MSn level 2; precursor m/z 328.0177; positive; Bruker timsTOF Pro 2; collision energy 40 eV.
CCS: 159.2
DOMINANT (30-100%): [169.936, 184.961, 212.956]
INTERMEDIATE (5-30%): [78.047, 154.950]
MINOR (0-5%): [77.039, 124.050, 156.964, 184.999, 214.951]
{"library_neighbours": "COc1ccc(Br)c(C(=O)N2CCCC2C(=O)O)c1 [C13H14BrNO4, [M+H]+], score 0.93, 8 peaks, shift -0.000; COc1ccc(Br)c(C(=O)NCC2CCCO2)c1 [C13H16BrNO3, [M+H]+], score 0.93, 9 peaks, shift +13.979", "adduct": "[M+H]+", "formula": "C13H14BrNO4", "fragments": "212.956 C8H6BrO2+, 184.961 C7H6BrO+, 169.936 C6H3BrO+, 154.950 C6H4Br+, 78.047 C6H6+", "smiles": "O(C)c1ccc(Br)c(C(=O)N(CC(=O)O)C2CC2)c1"}
